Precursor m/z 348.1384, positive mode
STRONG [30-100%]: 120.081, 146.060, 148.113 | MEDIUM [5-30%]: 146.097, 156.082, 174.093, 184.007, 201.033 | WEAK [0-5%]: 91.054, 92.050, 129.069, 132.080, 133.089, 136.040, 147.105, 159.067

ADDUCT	[M+H]+
FORMULA	C17H21N3O3S
SMILES	Cc1ccc2c(c1)N(C(=O)c1[nH]c(C)c(S(N)(=O)=O)c1C)CCC2
NAME	2,4-dimethyl-5-(7-methyl-1,2,3,4-tetrahydroquinoline-1-carbonyl)-1H-pyrrole-3-sulfonamide
INSTRUMENT	Bruker timsTOF Pro 2
COLLISION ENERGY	40 eV
CCS	181.9
